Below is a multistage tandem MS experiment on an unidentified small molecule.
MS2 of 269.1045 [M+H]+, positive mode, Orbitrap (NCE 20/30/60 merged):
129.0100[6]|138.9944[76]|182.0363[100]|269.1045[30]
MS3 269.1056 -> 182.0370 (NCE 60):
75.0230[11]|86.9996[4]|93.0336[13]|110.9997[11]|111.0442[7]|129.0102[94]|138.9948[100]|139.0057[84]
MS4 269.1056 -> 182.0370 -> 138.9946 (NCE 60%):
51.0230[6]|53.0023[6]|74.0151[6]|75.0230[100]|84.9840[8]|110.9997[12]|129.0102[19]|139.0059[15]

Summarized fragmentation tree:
C13H18ClN2O2+ -(C4H9NO)-> C9H9ClNO+ -(C2H5N)-> C7H4ClO+
What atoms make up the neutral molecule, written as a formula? C13H17ClN2O2. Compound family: Benzene and substituted derivatives / Benzoic acids and derivatives. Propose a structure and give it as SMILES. O=C(NCCN1CCOCC1)c1ccc(Cl)cc1. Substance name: moclobemide.
